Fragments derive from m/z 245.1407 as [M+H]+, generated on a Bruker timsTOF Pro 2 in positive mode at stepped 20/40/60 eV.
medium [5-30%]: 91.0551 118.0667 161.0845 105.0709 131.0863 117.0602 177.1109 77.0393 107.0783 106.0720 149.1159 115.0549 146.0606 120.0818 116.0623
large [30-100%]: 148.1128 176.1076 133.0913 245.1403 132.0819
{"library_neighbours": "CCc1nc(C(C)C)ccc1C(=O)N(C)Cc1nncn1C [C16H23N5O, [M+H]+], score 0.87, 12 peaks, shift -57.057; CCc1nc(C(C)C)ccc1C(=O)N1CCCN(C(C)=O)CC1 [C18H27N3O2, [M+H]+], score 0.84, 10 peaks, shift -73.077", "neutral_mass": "244.1324", "formula": "C13H16N4O", "fragments": "176.1076 C11H14NO+, 148.1128 C10H14N+, 133.0913 C9H11N+, 132.0819 C9H10N+, 118.0667 C8H8N+, 117.0602 C8H7N+, 105.0709 C8H9+, 91.0551 C7H7+", "diagnostic_ions": "77.0393 = phenyl", "smiles": "Cc1ccc(NC(=O)C(C)n2cncn2)cc1C", "name": "N-(3,4-dimethylphenyl)-2-(1H-1,2,4-triazol-1-yl)propanamide"}
